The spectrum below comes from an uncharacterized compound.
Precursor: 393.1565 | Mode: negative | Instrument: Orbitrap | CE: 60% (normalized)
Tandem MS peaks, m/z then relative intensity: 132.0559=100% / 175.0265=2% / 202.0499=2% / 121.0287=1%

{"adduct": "[M-H]-", "formula": "C21H22N4O4", "smiles": "CCC(C)C(NC(=O)c1ccc2c(c1)OCO2)C(=O)Nc1nc2ccccc2[nH]1", "name": "N-(1H-1,3-BENZODIAZOL-2-YL)-2-[(2H-1,3-BENZODIOXOL-5-YL)FORMAMIDO]-3-METHYLPENTANAMIDE"}
